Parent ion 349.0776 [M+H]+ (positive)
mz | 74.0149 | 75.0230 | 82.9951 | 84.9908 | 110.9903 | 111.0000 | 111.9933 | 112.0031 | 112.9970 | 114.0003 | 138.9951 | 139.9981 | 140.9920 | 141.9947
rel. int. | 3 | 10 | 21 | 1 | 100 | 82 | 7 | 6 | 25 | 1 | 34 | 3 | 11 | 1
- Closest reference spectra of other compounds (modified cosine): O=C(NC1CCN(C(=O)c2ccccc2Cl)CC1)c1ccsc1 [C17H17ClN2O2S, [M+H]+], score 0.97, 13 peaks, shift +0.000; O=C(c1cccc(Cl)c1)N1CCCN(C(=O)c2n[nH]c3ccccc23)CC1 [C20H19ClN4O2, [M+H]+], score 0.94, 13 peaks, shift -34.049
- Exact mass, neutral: 348.0699
- Formula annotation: C17H17ClN2O2S
- What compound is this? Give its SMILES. c1(C(=O)N2CCC(NC(=O)c3ccsc3)CC2)cccc(Cl)c1
- Which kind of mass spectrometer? Bruker timsTOF Pro 2
- Which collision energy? 60 eV
- Collision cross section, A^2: 182.6
